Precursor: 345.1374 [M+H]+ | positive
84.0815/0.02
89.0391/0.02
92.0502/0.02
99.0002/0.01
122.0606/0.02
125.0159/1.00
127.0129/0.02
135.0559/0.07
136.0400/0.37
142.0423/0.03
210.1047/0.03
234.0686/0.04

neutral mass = 344.1292
formula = C19H21ClN2O2
precursor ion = C19H22ClN2O2+
smiles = Cc1cc(=O)c(C(=O)N(Cc2ccccc2Cl)C2CCCC2)c[nH]1
instrument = Bruker timsTOF Pro 2
collision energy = 40 eV
ccs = 180.9
